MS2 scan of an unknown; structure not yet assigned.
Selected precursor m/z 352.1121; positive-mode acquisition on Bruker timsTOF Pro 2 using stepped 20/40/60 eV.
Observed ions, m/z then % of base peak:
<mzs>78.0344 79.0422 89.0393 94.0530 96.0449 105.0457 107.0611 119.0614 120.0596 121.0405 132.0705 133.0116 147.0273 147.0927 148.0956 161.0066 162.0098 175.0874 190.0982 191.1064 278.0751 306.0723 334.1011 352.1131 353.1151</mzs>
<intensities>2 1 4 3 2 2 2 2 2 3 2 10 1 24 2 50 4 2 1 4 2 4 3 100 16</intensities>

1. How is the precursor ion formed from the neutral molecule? [M+H]+
2. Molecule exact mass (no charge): 351.1041
3. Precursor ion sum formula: C19H18N3O2S+
4. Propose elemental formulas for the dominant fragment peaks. 161.0066 C9H5OS+, 147.0927 C9H11N2+, 133.0116 C8H5S+
5. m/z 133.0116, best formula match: C8H5S+
6. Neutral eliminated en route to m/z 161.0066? C10H13N3O
7. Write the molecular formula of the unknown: C19H17N3O2S
8. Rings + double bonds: 13
9. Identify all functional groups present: amide; lactam; benzene ring; pyridine; thiophene
10. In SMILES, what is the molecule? s1c(C(=O)NC2CCCN(c3cccnc3)C2=O)cc2ccccc12
11. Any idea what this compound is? N-[2-oxo-1-(pyridin-3-yl)piperidin-3-yl]-1-benzothiophene-2-carboxamide
